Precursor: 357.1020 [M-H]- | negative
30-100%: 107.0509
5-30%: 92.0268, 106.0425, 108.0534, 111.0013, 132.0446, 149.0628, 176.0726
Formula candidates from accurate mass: C12H19ClN8OS (+0.5 ppm), C19H19ClN2O3 (+2.4 ppm), C11H24Cl2N6OS (-4.6 ppm), C17H18ClF3N2O (+9.2 ppm); 106 CHNOPSFCl formulas within 10 ppm
Deduce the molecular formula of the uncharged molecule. C19H19ClN2O3
Can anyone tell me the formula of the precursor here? C19H18ClN2O3-
Annotation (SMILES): Cc1ccc(C(=O)N2CCN(C(=O)c3ccc(Cl)cc3)CC2)c(O)c1
Instrument: Bruker timsTOF Pro 2
Collision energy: 60 eV
Collision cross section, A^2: 191.2
